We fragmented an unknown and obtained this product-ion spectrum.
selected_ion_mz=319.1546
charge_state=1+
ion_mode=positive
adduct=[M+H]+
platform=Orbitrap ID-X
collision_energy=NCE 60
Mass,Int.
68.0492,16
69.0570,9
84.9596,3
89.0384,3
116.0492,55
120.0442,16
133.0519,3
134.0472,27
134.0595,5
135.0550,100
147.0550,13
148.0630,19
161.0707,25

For [M+H]+ the neutral molecule weighs 319.1546 - 1.0073 = 318.1473.
The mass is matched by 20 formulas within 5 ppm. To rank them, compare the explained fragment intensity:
C9H16F2N10O -1.1 ppm, 99%
C19H18N4O -2.3 ppm, 99%
C11H22N6O3S -0.3 ppm, 67%
C14H18F4N4 +1.8 ppm, 28%
C12H15FN10 +2.5 ppm, 28%
Tie-break: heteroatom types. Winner C19H18N4O (-2.3 ppm, RDBE 13); runner-up C9H16F2N10O needs more element kinds.
MS2 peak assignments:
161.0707 C9H9N2O+, loss of C10H10N2
148.0630 C8H8N2O+, loss of C11H11N2
147.0550 C8H7N2O+, loss of C11H12N2
135.0550 C7H7N2O+, loss of C12H12N2
134.0472 C7H6N2O+, loss of C12H13N2
120.0442 C7H6NO+, loss of C12H13N3
116.0492 C8H6N+, loss of C11H13N3O
69.0570 C4H7N+, loss of C15H12N3O
68.0492 C4H6N+, loss of C15H13N3O
ID: N#Cc1cccc(CN2CCN(c3nc4ccccc4o3)CC2)c1  FORMULA: C19H18N4O
